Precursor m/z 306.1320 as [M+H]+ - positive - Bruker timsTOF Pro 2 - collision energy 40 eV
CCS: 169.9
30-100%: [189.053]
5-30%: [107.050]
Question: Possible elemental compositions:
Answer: C14H18F3NO3 (+2.8 ppm), C14H21F2NO2S (-4.5 ppm), C12H15F4N5 (-5.4 ppm), C9H19N7O3S (-7.5 ppm), C9H16F5N5O (-9.1 ppm); 33 CHNOPSFCl formulas within 10 ppm
Question: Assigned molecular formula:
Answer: C14H18F3NO3
Question: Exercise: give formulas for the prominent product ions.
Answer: 189.053 C9H8F3O+; 107.050 C7H7O+
Question: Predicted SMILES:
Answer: CN(Cc1ccc(OCC(F)(F)F)cc1)C1COCC1O
